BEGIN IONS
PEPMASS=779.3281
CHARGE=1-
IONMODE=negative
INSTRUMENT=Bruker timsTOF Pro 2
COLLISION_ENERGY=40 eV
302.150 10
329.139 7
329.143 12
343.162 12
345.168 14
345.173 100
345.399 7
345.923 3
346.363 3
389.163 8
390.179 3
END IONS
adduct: [2M-H]-
formula: C22H22N4O3
smiles: c1ccccc1C1(C(=O)O)CCN(C(=O)c2ccc(-n3cncn3)cc2C)CC1
